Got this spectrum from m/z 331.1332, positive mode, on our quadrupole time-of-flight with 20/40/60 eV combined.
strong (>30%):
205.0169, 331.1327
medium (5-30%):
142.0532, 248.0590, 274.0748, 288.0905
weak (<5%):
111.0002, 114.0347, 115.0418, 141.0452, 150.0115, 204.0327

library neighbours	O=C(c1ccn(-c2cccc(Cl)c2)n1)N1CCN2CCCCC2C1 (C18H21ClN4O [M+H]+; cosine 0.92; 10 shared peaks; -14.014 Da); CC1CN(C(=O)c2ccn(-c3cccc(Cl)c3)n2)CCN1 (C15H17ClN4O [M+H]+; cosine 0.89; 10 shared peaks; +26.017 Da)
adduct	[M+H]+
formula	C17H19ClN4O
precursor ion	C17H20ClN4O+
smiles	O=C(c1ccn(-c2cccc(Cl)c2)n1)N1CCN(C2CC2)CC1
